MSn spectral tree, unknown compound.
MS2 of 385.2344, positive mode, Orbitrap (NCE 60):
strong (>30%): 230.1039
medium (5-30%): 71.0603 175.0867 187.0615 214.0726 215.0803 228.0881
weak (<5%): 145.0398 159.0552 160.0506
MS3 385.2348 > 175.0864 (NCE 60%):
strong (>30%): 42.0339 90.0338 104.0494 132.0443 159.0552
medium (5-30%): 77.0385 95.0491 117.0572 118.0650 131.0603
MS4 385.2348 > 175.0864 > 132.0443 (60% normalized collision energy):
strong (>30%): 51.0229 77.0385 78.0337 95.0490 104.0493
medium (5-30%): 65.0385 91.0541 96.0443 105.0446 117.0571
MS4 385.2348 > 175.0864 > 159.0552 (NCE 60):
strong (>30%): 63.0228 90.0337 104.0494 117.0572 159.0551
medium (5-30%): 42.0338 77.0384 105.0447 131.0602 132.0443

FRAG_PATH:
C20H29N6O2+ -(C10H18N4O)-> C10H11N2O+ -(C2H5N)-> C8H6NO+
C20H29N6O2+ -(C10H18N4O)-> C10H11N2O+ -(CH4)-> C9H7N2O+
1. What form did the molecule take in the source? [M+H]+
2. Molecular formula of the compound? C20H28N6O2
3. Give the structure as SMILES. c1(-n2cnc(N(C)C)n2)cccc(NC(=O)N2CCC(C3CCOCC3)C2)c1
